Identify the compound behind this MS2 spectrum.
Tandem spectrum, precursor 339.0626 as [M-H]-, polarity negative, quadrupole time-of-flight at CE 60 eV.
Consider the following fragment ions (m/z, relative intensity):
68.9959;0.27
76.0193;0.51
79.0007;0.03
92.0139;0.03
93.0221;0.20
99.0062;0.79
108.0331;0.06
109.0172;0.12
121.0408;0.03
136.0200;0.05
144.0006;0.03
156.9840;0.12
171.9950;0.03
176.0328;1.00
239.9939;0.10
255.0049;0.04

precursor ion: C12H14F3N2O4S-
formula: C12H15F3N2O4S
rdbe: 5
groups: alcohol, sulfonamide, pyridine, trifluoromethyl
smiles: O=S(=O)(NC1(CO)CCC1)c1ccc(OCC(F)(F)F)nc1
name: N-[1-(hydroxymethyl)cyclobutyl]-6-(2,2,2-trifluoroethoxy)pyridine-3-sulfonamide
